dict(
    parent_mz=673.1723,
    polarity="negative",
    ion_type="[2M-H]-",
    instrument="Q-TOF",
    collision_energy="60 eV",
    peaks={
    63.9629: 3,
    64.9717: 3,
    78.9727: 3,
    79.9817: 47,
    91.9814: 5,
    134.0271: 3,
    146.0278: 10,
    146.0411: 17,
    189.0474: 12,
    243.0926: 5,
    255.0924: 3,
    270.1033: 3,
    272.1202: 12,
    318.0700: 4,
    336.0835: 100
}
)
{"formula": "C15H16FN3O3S", "smiles": "NS(=O)(=O)CC1CCN(C(=O)c2ccc(F)c3ccncc23)C1"}
